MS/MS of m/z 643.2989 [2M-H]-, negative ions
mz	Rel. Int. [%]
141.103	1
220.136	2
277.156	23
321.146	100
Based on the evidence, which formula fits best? C16H22N2O5
Ring/double-bond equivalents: 7
Which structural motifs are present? carboxylic acid, amide, piperidine, furan
What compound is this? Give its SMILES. CCc1oc(C(=O)N2CC(C(=O)NC)CCC2C(=O)O)cc1C
MS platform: Bruker timsTOF Pro 2
CE: 40 eV
CCS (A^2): 245.6
